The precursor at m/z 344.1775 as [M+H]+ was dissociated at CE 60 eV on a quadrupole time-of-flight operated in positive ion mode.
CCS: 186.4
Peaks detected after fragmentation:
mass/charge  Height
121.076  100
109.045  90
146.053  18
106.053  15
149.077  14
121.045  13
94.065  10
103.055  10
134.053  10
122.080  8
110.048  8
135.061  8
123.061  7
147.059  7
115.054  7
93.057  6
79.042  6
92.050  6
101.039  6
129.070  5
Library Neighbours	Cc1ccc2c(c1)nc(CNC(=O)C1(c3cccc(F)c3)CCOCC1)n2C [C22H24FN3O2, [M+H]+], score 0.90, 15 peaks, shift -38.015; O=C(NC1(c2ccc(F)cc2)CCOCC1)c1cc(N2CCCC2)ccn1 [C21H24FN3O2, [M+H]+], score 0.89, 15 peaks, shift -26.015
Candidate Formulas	C19H22FN3O2 (+1.8 ppm), C18H27ClFNO2 (-3.5 ppm), C11H27ClFN7S (-5.5 ppm), C14H28F2NO4P (-6.3 ppm); 44 CHNOPSFCl formulas within 10 ppm
Formula	C19H22FN3O2
Groups	amide, benzene ring, pyridine, aryl fluoride
Smiles	CN(C)c1ccnc(C(=O)NC2(c3cccc(F)c3)CCOCC2)c1
Name	4-(dimethylamino)-N-[4-(3-fluorophenyl)oxan-4-yl]pyridine-2-carboxamide
